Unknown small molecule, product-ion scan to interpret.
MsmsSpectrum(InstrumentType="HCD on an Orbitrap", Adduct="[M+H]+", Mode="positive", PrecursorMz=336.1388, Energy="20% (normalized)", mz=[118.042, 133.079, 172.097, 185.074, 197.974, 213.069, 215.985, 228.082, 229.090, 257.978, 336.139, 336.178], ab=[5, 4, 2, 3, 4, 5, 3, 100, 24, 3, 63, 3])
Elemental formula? C21H18FNO2
Output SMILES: Cc1cccc(OCc2ccc(C(=O)Nc3ccc(F)cc3)cc2)c1
